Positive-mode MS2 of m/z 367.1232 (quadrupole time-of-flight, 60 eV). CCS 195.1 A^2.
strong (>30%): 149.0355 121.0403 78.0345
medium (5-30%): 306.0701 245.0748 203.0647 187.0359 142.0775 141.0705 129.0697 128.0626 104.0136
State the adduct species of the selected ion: [M+H]+. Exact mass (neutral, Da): 366.1150. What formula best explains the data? C19H18N4O2S. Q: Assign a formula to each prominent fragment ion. 149.0355 C7H5N2O2+; 121.0403 C6H5N2O+; 78.0345 C5H4N+. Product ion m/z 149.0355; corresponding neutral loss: C12H14N2S. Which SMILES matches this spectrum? CC(C)c1sc(NC(=O)c2ccc(C(N)=O)nc2)nc1-c1ccccc1.
